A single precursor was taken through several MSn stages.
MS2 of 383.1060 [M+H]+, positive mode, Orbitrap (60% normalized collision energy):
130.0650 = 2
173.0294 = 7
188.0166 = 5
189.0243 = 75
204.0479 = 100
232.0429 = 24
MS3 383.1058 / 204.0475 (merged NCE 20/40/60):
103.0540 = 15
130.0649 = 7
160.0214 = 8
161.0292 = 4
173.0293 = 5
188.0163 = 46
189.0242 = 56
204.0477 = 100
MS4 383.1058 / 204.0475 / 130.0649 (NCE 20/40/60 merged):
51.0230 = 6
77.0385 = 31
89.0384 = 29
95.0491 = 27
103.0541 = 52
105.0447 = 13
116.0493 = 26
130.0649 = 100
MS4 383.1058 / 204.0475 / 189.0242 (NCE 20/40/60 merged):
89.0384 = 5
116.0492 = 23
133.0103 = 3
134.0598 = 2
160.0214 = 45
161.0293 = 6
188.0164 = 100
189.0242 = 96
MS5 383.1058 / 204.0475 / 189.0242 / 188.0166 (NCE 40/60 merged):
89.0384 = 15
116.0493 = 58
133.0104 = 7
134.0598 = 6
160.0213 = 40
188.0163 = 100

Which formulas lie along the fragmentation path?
C20H19N2O4S+, minus C9H9NO3 gives C11H10NOS+, minus C2H2OS gives C9H8N+
C20H19N2O4S+, minus C9H9NO3 gives C11H10NOS+, minus CH3 gives C10H7NOS+, minus H gives C10H6NOS+
What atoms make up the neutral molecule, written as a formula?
C20H18N2O4S
Best-matching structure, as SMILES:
COc1cccc2c(SCC(=O)Nc3ccc4c(c3)OCCO4)nccc12
